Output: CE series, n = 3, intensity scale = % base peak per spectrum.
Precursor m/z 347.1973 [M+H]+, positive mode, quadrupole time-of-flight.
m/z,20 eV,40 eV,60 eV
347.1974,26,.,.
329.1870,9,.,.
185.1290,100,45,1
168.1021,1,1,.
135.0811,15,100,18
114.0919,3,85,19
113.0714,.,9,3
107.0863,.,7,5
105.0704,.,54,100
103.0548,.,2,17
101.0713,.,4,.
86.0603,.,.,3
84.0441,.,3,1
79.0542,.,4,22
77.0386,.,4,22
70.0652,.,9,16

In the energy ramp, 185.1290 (C9H17N2O2+) starts as the base peak and 105.0704 (C8H9+) ends as it.
Fragments	185.1290 C9H17N2O2+; 135.0811 C9H11O+; 114.0919 C6H12NO+; 105.0704 C8H9+; 103.0548 C8H7+; 79.0542 C6H7+; 77.0386 C6H5+; 70.0652 C4H8N+
Formula	C19H26N2O4
Smiles	COc1ccc(C)cc1CC(=O)NC1CCN(C2CCOCC2)C1=O
